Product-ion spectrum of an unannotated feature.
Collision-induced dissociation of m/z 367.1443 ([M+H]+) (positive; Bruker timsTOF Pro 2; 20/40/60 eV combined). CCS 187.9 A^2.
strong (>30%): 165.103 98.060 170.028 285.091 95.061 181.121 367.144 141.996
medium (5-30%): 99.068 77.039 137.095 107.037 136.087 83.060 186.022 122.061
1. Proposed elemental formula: C16H22N4O4S
2. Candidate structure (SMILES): CCOc1ccc(S(=O)(=O)NC2CCCOC2c2cnn(C)c2)cn1
